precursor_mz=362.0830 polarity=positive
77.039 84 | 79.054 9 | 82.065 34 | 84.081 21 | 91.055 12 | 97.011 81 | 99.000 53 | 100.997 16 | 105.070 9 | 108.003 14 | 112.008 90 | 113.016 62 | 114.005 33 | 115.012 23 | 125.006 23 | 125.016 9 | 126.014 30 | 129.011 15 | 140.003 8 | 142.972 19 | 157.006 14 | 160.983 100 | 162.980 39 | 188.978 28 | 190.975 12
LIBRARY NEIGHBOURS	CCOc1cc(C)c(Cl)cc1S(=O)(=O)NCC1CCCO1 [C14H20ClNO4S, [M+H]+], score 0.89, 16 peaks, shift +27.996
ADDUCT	[M+H]+
NEUTRAL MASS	361.0751
CANDIDATE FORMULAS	C15H20ClNO5S (+1.8 ppm), C16H16ClN5OS (-1.9 ppm), C11H13ClF5N5O (+7.9 ppm), C12H16ClN5O6 (-8.8 ppm); 115 CHNOPSFCl formulas within 10 ppm
FORMULA	C15H20ClNO5S
FRAGMENTS	188.978 C7H6ClO2S+, 160.983 C6H6ClOS+, 142.972 C6H4ClS+, 113.016 C6H6Cl+, 91.055 C7H7+, 84.081 C5H10N+, 82.065 C5H8N+, 77.039 C6H5+
SMILES	CCOc1cc(C)c(Cl)cc1S(=O)(=O)N1CCC(C(=O)O)CC1
INSTRUMENT	Bruker timsTOF Pro 2
COLLISION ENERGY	60 eV
CCS	177.7
